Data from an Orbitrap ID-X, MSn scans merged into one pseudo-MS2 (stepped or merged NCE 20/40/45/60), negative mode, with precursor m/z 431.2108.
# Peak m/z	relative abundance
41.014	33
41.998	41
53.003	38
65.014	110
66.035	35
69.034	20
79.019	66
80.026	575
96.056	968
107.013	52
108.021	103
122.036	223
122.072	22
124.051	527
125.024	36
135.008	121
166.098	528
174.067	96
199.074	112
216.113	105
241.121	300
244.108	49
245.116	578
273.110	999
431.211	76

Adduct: [M-H]-
Candidate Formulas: C22H35ClF2N2S (+0.7 ppm), C23H25FN8 (-1.3 ppm), C22H32N4O3S (-3.3 ppm), C20H26F2N8O (-3.9 ppm); 63 CHNOPSFCl formulas within 5 ppm
Formula: C22H32N4O3S
Fragments: 199.074 C11H9N3O-; 166.098 C8H12N3O-; 124.051 C5H6N3O-; 122.036 C5H4N3O-; 96.056 C4H6N3-; 66.035 C4H4N-; 41.998 CNO-
Smiles: CCN(C1CCCCC1)S(=O)(=O)c1ccc(C(=O)Nc2cc(C)nn2C(C)C)cc1
